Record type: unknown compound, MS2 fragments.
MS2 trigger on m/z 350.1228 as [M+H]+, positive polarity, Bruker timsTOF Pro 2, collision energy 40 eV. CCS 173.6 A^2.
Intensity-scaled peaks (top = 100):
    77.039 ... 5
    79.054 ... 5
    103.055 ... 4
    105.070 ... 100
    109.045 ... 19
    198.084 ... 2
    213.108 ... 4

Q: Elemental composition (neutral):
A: C18H20FNO3S
Q: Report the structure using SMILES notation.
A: c1(C)ccccc1CS(=O)(=O)CC(=O)N(C)Cc1ccccc1F
